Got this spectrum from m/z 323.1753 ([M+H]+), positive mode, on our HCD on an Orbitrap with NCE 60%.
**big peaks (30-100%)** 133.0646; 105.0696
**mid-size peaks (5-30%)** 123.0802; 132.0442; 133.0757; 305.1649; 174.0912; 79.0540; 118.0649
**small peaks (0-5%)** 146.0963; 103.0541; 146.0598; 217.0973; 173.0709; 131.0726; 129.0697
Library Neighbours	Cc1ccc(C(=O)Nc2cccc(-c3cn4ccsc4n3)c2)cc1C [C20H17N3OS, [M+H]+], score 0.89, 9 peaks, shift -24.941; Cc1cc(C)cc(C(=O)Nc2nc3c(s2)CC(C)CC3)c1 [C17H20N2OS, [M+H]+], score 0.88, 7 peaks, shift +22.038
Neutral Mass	322.1681
Candidate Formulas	C20H22N2O2 (-0.3 ppm), C17H26ClF3 (+1.6 ppm), C12H26N4O4S (+1.7 ppm), C15H22F4N2O (+3.7 ppm); 14 CHNOPSFCl formulas within 5 ppm
Formula	C20H22N2O2
Smiles	Cc1cc(C)cc(C(=O)Nc2cccc(N3CCCCC3=O)c2)c1
